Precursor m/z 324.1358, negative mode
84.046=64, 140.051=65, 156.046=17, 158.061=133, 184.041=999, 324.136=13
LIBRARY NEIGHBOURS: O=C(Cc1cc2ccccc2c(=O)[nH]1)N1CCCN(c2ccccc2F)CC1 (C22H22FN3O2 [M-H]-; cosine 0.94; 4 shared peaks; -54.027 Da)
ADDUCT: [M-H]-
FORMULA: C18H19N3O3
PRECURSOR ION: C18H18N3O3-
RDBE: 11
SMILES: O=C(Cc1cc2ccccc2c(=O)[nH]1)N1CC(N2CCCC2=O)C1
INSTRUMENT: Bruker timsTOF Pro 2
COLLISION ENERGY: 40 eV
CCS: 177.4
